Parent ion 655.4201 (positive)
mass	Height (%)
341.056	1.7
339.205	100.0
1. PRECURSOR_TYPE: [2M+Na]+
2. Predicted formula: C19H28N2O2
3. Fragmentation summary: 339.205 C19H28N2NaO2+
4. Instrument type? Bruker timsTOF Pro 2
5. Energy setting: 20/40/60 eV combined
6. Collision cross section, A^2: 264.4
